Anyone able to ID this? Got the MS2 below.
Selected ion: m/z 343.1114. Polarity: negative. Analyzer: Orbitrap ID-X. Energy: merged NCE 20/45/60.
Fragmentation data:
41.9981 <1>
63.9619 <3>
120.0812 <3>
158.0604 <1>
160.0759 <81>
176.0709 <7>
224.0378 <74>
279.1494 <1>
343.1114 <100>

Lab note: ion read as [M-H]-, so M = 343.1114 + 1.0073 = 344.1187 Da.
Elemental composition C18H20N2O3S (-2.3 ppm, RDBE 10), picked from 43 formulas within 5 ppm.
Identify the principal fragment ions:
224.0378 C10H10NO3S-, loss of C8H9N
160.0759 C10H10NO-, loss of C8H9NO2S
120.0812 C8H10N-, loss of C10H9NO3S
63.9619 O2S-, loss of C18H19N2O
Assign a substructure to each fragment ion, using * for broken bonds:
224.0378 *S(=O)(=O)c1ccc(C2CNC(=O)C2)cc1
160.0759 *c1ccc(C2CNC(=O)C2)cc1
120.0812 *Nc1c(C)cccc1C
Everything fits N-(2,6-dimethylphenyl)-4-(5-oxo-3-pyrrolidinyl)benzenesulfonamide, C18H20N2O3S, SMILES O=C1CC(c2ccc(S(=O)(=O)Nc3c(C)cccc3C)cc2)CN1.
